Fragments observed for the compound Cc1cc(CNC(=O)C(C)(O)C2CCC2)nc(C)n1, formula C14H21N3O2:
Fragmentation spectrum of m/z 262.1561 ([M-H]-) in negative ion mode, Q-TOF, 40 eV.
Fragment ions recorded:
High (>30%): m/z 107.0621 [C6H7N2-], 121.0768 [C7H9N2-]
Mid (5-30%): m/z 109.0775 [C6H9N2-], 97.0661 [C6H9O-], 136.0877 [C7H10N3-]
Low (<5%): m/z 93.0457 [C5H5N2-], 69.0353 [C4H5O-], 134.0714 [C7H8N3-]
CCS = 168.1
